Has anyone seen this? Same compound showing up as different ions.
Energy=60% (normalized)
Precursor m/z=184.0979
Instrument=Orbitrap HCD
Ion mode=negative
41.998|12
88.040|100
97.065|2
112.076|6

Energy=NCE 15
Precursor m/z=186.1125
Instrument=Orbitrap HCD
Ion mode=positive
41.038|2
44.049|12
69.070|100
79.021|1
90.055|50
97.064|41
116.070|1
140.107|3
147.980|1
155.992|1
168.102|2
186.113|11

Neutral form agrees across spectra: 185.1052 from 184.0979 as [M-H]-, 185.1052 from 186.1125 as [M+H]+.
{"formula": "C9H15NO3", "fragments": "from the [M-H]- precursor, 112.076 C6H10NO-; 88.040 C3H6NO2-; 41.998 CNO-", "smiles": "CC(NC(=O)C1CCCC1)C(=O)O"}
